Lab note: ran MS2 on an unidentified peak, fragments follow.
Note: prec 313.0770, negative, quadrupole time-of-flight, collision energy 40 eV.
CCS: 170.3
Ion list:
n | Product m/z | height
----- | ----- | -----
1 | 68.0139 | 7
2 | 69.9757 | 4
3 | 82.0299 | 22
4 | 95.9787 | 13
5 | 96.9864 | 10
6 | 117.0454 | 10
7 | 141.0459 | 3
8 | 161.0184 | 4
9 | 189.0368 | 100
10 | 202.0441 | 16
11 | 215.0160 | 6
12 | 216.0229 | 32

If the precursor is [M-H]-, then M = 313.0770 + 1.0073 = 314.0843 Da.
Taking C15H14N4O2S from the 66 candidates at 10 ppm (+1.7 ppm error, RDBE 11).
Fragment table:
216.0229 C10H6N3OS-, loss of C5H7NO
202.0441 C10H8N3S-, loss of C5H5NO2
141.0459 C9H5N2-, loss of C6H8N2O2S
82.0299 C4H4NO-, loss of C11H9N3OS
68.0139 C3H2NO-, loss of C12H11N3OS
Structural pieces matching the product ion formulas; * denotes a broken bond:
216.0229 *Sc1cnn(-c2ccccc2)c1NC(*)=O
202.0441 *Nc1c(SC)cnn1-c1ccccc1
141.0459 *c1cnn(-c2ccccc2)c1*
82.0299 *Cc1ccon1
Everything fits n1(-c2ccccc2)ncc(SC)c1NC(=O)Cc1ccon1, a C15H14N4O2S molecule.
Some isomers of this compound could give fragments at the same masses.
